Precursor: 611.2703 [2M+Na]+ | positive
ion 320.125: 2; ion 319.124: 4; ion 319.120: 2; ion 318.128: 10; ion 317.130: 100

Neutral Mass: 294.1402
Formula: C15H22N2O2S
Rdbe: 6
Instrument: Bruker timsTOF Pro 2
Collision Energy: stepped 20/40/60 eV
Ccs: 242.9
